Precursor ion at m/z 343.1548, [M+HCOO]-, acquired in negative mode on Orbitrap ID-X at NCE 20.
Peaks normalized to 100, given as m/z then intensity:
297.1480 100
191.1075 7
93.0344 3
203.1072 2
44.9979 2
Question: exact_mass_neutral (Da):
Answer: 298.1569
Question: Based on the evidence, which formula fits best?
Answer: C19H22O3
Question: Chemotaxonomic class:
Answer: Linear diarylheptanoids
Question: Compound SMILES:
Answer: O=C(CCCCc1ccc(O)cc1)CCc1ccc(O)cc1
Question: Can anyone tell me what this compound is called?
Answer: Acerogenin G
Question: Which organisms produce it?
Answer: Parthenocissus tricuspidata, Curcuma kwangsiensis, Acer maximowiczianum
